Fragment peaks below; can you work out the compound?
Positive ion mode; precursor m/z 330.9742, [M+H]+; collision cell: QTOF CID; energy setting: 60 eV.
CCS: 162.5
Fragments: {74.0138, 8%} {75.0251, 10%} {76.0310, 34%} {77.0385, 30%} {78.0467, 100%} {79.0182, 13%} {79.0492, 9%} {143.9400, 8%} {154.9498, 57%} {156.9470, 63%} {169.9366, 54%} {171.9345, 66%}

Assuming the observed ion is [M+H]+, M is 330.9742 - 1.0073 = 329.9669 Da.
Elemental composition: C11H11BrN2O3S, -1.4 ppm, RDBE 7.
Interpreting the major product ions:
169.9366 C6H3BrO+, loss of C5H9N2O2S
154.9498 C6H4Br+, loss of C5H8N2O3S
78.0467 C6H6+, loss of C5H6BrN2O3S
77.0385 C6H5+, loss of C5H7BrN2O3S; phenyl
76.0310 C6H4+, loss of C5H8BrN2O3S
Which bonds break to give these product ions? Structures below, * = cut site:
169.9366 *Oc1cc(*)ccc1Br
154.9498 *c1ccc(Br)c(*)c1
Hence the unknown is Cc1nccn1S(=O)(=O)c1ccc(Br)c(OC)c1, corresponding to C11H11BrN2O3S.
